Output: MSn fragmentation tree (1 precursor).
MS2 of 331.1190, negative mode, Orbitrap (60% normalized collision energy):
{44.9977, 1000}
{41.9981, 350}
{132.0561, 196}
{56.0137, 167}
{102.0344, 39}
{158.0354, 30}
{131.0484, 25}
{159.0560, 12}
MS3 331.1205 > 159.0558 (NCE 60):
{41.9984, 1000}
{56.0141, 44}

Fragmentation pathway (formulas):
C19H15N4O2- -(C10H8N2O)-> C9H7N2O-
Question: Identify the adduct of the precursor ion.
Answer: [M-H]-
Question: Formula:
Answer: C19H16N4O2
Question: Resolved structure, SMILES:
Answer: CC(Cc1nc(-c2ccccc2)no1)NC(=O)c1cccc(C#N)c1
